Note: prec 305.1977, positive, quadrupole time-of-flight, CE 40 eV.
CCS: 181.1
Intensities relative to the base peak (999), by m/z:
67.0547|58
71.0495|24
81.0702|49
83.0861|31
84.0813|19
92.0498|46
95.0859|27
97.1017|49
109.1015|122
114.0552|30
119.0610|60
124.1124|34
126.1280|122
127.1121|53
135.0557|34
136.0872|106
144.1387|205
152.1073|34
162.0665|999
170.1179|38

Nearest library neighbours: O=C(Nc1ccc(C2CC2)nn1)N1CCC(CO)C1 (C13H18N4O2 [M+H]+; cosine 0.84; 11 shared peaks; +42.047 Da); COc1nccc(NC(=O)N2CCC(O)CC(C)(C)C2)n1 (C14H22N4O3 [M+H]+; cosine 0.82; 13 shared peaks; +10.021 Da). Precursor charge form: [M+H]+. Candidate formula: C16H24N4O2. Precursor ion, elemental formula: C16H25N4O2+. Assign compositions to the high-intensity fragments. 162.0665 C8H8N3O+; 144.1387 C8H18NO+; 136.0872 C7H10N3+; 127.1121 C8H15O+; 126.1280 C8H16N+; 119.0610 C7H7N2+; 109.1015 C8H13+; 67.0547 C5H7+. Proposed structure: CCCC1(CO)CCN(C(=O)Nc2ccc(C3CC3)nn2)C1. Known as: N-(6-cyclopropylpyridazin-3-yl)-3-(hydroxymethyl)-3-propylpyrrolidine-1-carboxamide.
